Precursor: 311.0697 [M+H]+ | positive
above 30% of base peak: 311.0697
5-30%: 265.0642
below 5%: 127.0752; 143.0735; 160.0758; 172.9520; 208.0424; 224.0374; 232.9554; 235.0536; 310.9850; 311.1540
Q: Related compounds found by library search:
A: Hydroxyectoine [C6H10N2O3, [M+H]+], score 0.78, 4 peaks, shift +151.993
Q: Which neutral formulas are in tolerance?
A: C13H14N2O5S (+0.3 ppm), C16H11ClN4O (+0.9 ppm), C13H12ClFN4O2 (-2.8 ppm), C8H14F4N2O4S (+4.5 ppm); 39 CHNOPSFCl formulas within 5 ppm
Q: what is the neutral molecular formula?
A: C13H14N2O5S
Q: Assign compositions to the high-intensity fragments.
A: 265.0642 C12H13N2O3S+; 235.0536 C11H11N2O2S+
Q: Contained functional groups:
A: carboxylic acid; alcohol; sulfonamide; benzene ring; pyridine
Q: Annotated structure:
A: Cc1ccc(S(=O)(=O)NCC(O)C(=O)O)c2cccnc12
Q: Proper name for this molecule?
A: (2S)-2-hydroxy-3-(8-methylquinoline-5-sulfonamido)propanoic acid
Q: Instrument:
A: Orbitrap ID-X
Q: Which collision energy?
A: 20% (normalized)
